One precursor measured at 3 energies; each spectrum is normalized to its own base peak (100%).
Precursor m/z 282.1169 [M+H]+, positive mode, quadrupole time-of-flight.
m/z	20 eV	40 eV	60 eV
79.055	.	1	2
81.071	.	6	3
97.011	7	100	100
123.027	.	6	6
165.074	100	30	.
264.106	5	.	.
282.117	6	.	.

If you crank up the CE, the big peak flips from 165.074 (C10H13S+) to 97.011 (C5H5S+).
1. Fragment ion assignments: 165.074 C10H13S+; 97.011 C5H5S+
2. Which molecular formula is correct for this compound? C14H19NO3S
3. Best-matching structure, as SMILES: O=C(O)CCNC(=O)C1(c2cccs2)CCCCC1
4. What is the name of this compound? 3-{[1-(thiophen-2-yl)cyclohexyl]formamido}propanoic acid
